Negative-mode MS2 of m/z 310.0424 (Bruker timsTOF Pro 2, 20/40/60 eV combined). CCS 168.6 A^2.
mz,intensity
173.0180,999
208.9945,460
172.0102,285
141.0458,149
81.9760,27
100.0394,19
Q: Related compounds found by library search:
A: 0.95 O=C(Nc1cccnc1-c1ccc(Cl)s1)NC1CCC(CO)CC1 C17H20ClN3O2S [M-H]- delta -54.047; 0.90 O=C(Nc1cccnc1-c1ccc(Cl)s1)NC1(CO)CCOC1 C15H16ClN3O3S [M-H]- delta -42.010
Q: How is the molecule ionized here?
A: [M-H]-
Q: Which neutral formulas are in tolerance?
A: C13H14ClN3O2S (+0.5 ppm), C19H6FN3O (+0.6 ppm), C6H17Cl2FN5O2P (+5.1 ppm), C18H11ClFNO (-5.3 ppm), C7H16ClF2N3O4S (-6.9 ppm); 69 CHNOPSFCl formulas within 10 ppm
Q: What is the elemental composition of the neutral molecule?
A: C13H14ClN3O2S
Q: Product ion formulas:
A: 208.9945 C9H6ClN2S-; 173.0180 C9H5N2S-; 172.0102 C9H4N2S-
Q: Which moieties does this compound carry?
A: alcohol; urea; pyridine; thiophene; aryl chloride
Q: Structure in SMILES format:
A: CC(CO)NC(=O)Nc1cccnc1-c1ccc(Cl)s1
